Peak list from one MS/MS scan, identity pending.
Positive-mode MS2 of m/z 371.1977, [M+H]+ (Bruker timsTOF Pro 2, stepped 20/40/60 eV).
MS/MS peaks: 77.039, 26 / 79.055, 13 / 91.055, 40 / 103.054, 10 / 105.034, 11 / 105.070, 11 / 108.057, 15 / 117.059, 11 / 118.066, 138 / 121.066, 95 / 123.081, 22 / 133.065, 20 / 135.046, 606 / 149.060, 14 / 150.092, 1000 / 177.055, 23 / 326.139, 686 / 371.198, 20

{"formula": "C21H26N2O4", "smiles": "COc1ccc(C(CNC(=O)CCc2ccc3c(c2)OCO3)N(C)C)cc1"}
